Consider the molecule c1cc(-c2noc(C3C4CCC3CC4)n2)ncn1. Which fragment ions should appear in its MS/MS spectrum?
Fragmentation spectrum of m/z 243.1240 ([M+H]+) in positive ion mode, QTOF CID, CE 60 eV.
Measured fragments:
high: 77.039 / 79.029 [C4H3N2+] / 95.086 [C7H11+] / 122.036
mid: 65.038 [C5H5+] / 67.055 [C5H7+] / 79.055 [C6H7+] / 80.062 [C6H8+] / 91.055 / 93.070 [C7H9+] / 95.024 / 106.041
low: 80.037 [C4H4N2+] / 81.034 / 91.060 / 103.055 / 106.065 / 121.051 [C5H5N4+] / 159.067 [C8H7N4+]
